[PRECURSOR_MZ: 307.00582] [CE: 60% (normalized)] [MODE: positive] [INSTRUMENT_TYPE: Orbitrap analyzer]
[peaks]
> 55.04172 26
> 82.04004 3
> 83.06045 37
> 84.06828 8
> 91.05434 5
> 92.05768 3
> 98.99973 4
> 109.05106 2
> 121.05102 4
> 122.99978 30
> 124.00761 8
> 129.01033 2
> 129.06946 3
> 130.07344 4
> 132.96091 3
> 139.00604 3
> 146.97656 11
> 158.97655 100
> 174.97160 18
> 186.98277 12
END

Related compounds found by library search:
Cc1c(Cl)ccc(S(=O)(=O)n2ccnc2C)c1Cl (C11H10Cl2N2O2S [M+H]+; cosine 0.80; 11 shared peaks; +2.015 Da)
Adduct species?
[M+H]+
Formulas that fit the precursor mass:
C9H10N2O6S2 (+1.7 ppm), C12H9F3O2S2 (-3.5 ppm), C11H12Cl2N2O2S (-3.6 ppm); 41 CHNOPSFCl formulas within 5 ppm
Q: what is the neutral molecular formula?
C11H12Cl2N2O2S
Elemental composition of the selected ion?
C11H13Cl2N2O2S+
Can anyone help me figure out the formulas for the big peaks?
158.97655 C7H5Cl2+; 124.00761 C7H5Cl+; 122.99978 C7H4Cl+; 91.05434 C7H7+; 84.06828 C4H8N2+; 83.06045 C4H7N2+; 55.04172 C3H5N+
Best-matching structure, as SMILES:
Cc1cc(S(=O)(=O)N2CCN=C2C)c(Cl)cc1Cl
